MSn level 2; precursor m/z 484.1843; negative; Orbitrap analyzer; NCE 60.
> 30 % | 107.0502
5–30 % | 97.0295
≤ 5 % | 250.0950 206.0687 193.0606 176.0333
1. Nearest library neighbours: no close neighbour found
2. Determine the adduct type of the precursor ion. [M+HCOO]-
3. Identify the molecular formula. C22H25N5O5
4. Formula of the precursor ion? C23H26N5O7-
5. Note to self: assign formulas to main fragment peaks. 250.0950 C10H12N5O3-; 107.0502 C7H7O-
6. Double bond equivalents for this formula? 13
7. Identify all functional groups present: alcohol; benzene ring; furan; imidazole; pyrimidine
8. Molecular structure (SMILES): Cc1ccccc1OCC(O)Cn1c(NCc2ccco2)nc2c1c(=O)n(C)c(=O)n2C
